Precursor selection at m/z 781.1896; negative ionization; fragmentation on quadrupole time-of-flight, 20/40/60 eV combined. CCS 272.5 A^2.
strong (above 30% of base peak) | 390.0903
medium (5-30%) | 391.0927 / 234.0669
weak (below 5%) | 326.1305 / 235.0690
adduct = [2M-H]-
formula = C21H17N3O3S
smiles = c1(-c2cccc(NC(=O)c3cccc(S(C)(=O)=O)c3)c2)nc2ccccc2[nH]1
